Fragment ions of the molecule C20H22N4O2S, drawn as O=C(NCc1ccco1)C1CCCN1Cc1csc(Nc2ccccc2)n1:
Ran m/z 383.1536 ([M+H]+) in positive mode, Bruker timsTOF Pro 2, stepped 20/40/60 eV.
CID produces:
- 70.0663 (3)
- 81.0343 (3)
- 130.0659 (2)
- 145.0767 (8)
- 149.0174 (7)
- 150.0254 (5)
- 156.0682 (4)
- 162.0377 (3)
- 189.0489 (100)
- 195.1137 (13)
- 258.1067 (36)
- 269.0747 (3)
- 286.1013 (4)
- 383.1549 (23)
CCS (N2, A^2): 192.7
